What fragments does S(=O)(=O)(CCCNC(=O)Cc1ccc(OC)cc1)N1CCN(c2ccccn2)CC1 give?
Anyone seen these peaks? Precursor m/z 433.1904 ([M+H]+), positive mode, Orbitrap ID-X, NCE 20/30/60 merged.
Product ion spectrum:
58.065 (5, C3H8N+), 95.060 (13, C5H7N2+), 121.065 (98, C8H9O+), 121.076 (25, C7H9N2+), 122.027 (6, C3H8NO2S+), 150.091 (9, C9H12NO+), 164.118 (43, C9H14N3+), 206.118 (31, C12H16NO2+), 270.080 (19, C12H16NO4S+), 285.138 (7, C12H21N4O2S+), 433.190 (100, C21H29N4O4S+)
